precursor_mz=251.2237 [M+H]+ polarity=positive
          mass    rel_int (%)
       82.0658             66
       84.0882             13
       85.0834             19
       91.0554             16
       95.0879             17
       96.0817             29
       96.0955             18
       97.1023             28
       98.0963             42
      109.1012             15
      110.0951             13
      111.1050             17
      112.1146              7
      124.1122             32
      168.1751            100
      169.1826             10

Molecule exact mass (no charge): 250.2157. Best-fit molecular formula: C14H26N4. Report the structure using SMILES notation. CCC1(CC)CCCN(Cc2ncnn2C)CC1. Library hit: 4,4-diethyl-1-[(1-methyl-1H-1,2,4-triazol-5-yl)methyl]azepane. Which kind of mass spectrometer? Bruker timsTOF Pro 2. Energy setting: 60 eV. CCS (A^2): 162.7.
